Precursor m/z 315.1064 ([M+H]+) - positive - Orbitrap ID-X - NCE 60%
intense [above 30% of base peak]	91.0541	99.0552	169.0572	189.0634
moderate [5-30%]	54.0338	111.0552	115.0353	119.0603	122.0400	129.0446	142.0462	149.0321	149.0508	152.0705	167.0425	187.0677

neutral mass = 314.0991
candidate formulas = C13H13F3N4O2 (+0.2 ppm), C9H23N4O2PS2 (-2.8 ppm), C16H15FN4S (-3.3 ppm), C10H20ClFN4O2S (+3.7 ppm); 28 CHNOPSFCl formulas within 5 ppm
formula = C13H13F3N4O2
smiles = Cc1cc(NC(=O)Cn2nc(C(F)(F)F)cc2C2CC2)no1
name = 2-[5-cyclopropyl-3-(trifluoromethyl)-1H-pyrazol-1-yl]-N-(5-methyl-3-isoxazolyl)acetamide
